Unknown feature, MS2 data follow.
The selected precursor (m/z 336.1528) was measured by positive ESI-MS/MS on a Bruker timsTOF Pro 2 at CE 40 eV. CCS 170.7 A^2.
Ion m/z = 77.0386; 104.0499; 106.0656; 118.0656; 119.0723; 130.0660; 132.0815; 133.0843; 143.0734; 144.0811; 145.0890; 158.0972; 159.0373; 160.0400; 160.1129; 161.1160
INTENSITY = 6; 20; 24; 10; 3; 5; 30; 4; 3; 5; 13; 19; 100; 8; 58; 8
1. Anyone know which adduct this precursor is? [M+H]+
2. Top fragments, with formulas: 159.0373 C6H5F2N2O+; 106.0656 C7H8N+; 104.0499 C7H6N+
3. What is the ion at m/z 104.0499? C7H6N+
4. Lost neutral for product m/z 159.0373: C11H15NO
5. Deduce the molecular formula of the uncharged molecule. C17H19F2N3O2
6. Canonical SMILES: Cn1ncc(C(=O)OCC2CCN(c3ccccc3)C2)c1C(F)F
